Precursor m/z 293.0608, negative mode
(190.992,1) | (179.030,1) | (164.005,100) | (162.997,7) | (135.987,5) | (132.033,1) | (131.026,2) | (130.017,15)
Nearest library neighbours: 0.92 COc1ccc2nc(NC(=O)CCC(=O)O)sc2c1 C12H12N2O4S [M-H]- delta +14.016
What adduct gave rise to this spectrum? [M-H]-
Determine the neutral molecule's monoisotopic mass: 294.0674
Molecular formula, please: C13H14N2O4S
The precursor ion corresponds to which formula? C13H13N2O4S-
For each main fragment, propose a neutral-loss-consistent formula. 164.005 C7H4N2OS-; 162.997 C7H3N2OS-
Which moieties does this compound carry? carboxylic acid, amide, methoxy, benzene ring, thiazole
Top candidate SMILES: COc1ccc2nc(NC(=O)CCCC(=O)O)sc2c1
Instrument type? Bruker timsTOF Pro 2
Energy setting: 60 eV
CCS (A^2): 168.5
